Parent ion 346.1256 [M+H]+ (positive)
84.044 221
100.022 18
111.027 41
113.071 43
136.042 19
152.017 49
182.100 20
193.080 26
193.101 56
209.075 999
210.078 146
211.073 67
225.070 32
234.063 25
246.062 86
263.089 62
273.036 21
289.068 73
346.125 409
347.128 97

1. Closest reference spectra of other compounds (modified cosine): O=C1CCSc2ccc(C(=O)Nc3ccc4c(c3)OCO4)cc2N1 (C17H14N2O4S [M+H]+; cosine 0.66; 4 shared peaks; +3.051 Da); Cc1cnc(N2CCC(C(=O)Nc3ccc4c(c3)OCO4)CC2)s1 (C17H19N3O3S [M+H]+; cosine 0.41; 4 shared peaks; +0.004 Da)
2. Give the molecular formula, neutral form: C14H23N3O3S2
3. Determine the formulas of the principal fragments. 289.068 C11H17N2O3S2+, 263.089 C10H19N2O2S2+, 246.062 C10H16NO2S2+, 209.075 C10H13N2OS+, 152.017 C7H6NOS+, 113.071 C5H9N2O+, 111.027 C6H7S+, 84.044 C4H6NO+
4. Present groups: sulfonamide; urea; thiophene
5. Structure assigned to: N-{2-[5-(diethylsulfamoyl)thiophen-2-yl]ethyl}azetidine-1-carboxamide
6. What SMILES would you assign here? CCN(CC)S(=O)(=O)c1ccc(CCNC(=O)N2CCC2)s1
7. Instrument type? Bruker timsTOF Pro 2
8. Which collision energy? 20 eV
9. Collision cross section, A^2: 172.1
